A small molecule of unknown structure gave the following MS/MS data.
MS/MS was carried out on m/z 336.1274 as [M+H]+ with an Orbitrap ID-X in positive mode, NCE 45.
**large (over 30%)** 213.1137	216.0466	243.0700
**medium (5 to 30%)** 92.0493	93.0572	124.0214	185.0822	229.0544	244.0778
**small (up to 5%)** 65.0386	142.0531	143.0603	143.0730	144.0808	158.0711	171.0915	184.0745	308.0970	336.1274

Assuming [M+H]+, subtracting the adduct gives 336.1274 - 1.0073 = 335.1201 Da for the neutral.
27 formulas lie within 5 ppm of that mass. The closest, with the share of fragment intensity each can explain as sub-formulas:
C14H22FNO5S -0.4 ppm, 96%
C10H18F5N5S -0.5 ppm, 74%
C18H17N5S -1.0 ppm, 100%
C15H18FN5OS -4.4 ppm, 100%
Parsimony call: C18H17N5S (-1.0 ppm, RDBE 13) beats C15H18FN5OS, which covers the fragments equally but needs more heteroatom kinds.
Fragment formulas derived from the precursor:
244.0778 C12H12N4S+, loss of C6H6N
243.0700 C12H11N4S+, loss of C6H7N
216.0466 C10H8N4S+, loss of C8H10N
213.1137 C12H13N4+, loss of C6H5NS
185.0822 C10H9N4+, loss of C8H9NS
124.0214 C6H6NS+, loss of C12H12N4
92.0493 C6H6N+, loss of C12H12N4S
Fragmentation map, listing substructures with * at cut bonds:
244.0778 *Sc1nnc(-c2c[nH]c3ccccc23)n1CC
243.0700 *Sc1nnc(-c2c[nH]c3ccccc23)n1CC
216.0466 *Sc1nnc(-c2c[nH]c3ccccc23)n1*
213.1137 *c1nnc(-c2c[nH]c3ccccc23)n1CC
The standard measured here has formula C18H17N5S and structure n1cccc(CSc2nnc(-c3c[nH]c4ccccc34)n2CC)c1.
